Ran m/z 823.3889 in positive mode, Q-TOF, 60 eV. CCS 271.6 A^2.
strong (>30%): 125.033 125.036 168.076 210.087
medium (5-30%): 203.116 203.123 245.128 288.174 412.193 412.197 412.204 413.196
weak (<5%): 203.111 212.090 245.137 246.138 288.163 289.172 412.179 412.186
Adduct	[2M+H]+
Formula	C21H25N5O4
Smiles	COc1cccc(-n2nc(C)c(C3COCCN3C(=O)c3cn(C)c(=O)[nH]3)c2C)c1
